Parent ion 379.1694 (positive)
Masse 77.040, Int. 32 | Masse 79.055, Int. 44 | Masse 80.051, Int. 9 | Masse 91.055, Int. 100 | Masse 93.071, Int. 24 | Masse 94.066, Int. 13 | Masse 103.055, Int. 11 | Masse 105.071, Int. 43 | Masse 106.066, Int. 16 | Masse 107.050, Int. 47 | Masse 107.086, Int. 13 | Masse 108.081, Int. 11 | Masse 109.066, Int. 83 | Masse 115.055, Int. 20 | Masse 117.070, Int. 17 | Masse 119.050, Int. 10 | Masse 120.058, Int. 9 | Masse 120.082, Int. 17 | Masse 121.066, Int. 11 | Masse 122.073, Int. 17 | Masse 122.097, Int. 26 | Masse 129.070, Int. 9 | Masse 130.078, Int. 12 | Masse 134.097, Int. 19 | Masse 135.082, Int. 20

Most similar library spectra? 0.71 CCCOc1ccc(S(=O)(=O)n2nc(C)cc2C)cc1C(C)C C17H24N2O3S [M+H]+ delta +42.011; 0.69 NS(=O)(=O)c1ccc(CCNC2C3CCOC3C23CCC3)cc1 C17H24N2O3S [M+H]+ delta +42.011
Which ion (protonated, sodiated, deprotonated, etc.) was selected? [M+H]+
Calculate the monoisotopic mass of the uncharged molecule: 378.1613
Which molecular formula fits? C19H26N2O4S
Diagnostic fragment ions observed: 77.040 = phenyl
Structure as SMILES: CCc1ccc(C2CCCCN2CCOc2ccc(S(N)(=O)=O)cc2)o1
Instrument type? Bruker timsTOF Pro 2
Which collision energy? 60 eV
Collision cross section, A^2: 190.4
